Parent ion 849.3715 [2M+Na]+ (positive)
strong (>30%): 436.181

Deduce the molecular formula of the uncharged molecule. C23H25F2N3O2. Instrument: Bruker timsTOF Pro 2. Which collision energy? 40 eV. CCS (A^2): 278.2.
